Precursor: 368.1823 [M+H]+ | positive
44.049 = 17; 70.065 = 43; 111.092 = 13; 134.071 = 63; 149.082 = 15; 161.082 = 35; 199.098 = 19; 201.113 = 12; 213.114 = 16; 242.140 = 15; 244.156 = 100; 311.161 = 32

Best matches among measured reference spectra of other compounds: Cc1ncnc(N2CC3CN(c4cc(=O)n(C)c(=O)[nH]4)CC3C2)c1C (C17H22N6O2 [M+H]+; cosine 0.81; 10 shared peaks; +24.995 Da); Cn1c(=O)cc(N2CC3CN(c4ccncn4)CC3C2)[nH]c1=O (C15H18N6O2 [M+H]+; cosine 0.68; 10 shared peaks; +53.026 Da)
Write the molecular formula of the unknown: C18H21N7O2
Which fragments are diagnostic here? 70.065 = pyrrolinium (proline/pyrrolidine immonium)
Contained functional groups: pyrrolidine; pyrazole; pyrimidine
Any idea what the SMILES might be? Cc1cc2c(N3CC4CN(c5cc(=O)n(C)c(=O)[nH]5)CC4C3)nccn2n1
Instrument: Orbitrap ID-X
Which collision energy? NCE 60%
